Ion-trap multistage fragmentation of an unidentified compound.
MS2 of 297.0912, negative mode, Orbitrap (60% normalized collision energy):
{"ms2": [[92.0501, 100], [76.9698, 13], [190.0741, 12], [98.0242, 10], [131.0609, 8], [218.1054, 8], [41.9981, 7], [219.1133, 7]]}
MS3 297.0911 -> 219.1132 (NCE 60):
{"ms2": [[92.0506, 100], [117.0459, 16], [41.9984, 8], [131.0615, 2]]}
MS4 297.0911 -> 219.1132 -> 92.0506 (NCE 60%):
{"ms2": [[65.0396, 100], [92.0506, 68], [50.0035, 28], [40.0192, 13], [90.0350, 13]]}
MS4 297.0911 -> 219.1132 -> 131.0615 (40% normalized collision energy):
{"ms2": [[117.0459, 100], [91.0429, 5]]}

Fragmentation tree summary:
C13H17N2O4S- -(CH2O2S)-> C12H15N2O2- -(C6H9NO2)-> C6H6N-
C13H17N2O4S- -(CH2O2S)-> C12H15N2O2- -(C4H8O2)-> C8H7N2-
adduct: [M-H]-
formula: C13H18N2O4S
smiles: CS(=O)(=O)Nc1ccc(C(=O)NCC2(O)CCC2)cc1
